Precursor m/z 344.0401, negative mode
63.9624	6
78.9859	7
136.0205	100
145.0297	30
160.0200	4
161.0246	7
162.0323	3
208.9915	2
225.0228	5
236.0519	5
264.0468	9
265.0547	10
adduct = [M-H]-
candidate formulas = C17H12FNO4S (+0.8 ppm), C10H7ClF3N9 (+2.5 ppm), C12H22Cl2NO2PS (-3.5 ppm); 54 CHNOPSFCl formulas within 5 ppm
formula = C17H12FNO4S
fragments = 265.0547 C16H8FNO2-, 264.0468 C16H7FNO2-, 236.0519 C15H7FNO-, 225.0228 C10H9O4S-, 145.0297 C9H5O2-, 136.0205 C7H3FNO-, 78.9859 CH3O2S-, 63.9624 O2S-
rdbe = 12
smiles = CS(=O)(=O)c1ccc(Oc2cc(F)cc(C#N)c2)c2c1C(=O)CC2
instrument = Orbitrap ID-X
collision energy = 60% (normalized)
